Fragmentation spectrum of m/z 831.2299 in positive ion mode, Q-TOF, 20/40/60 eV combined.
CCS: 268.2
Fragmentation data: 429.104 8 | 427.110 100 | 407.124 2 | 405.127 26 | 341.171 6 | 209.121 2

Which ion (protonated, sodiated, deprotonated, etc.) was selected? [2M+Na]+. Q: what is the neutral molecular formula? C23H20N2O3S. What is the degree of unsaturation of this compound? 15.
